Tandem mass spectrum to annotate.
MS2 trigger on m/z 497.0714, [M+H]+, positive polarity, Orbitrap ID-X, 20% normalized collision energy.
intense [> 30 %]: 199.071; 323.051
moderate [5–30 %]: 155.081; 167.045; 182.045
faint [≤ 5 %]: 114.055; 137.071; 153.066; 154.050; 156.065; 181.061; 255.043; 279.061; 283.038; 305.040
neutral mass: 496.0646
precursor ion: C15H19F2N6O7S2+
fragments: 323.051 C11H13F2N2O5S+, 199.071 C6H13F2N2OS+, 167.045 C7H7N2O3+
formula: C15H18F2N6O7S2
class: Carboxylic acids and derivatives / Amino acids, peptides, and analogues
name: Flomoxef
smiles: C12OCC(CSc3nnnn3CCO)=C(C(=O)O)N1C(=O)C2(NC(=O)CSC(F)F)OC
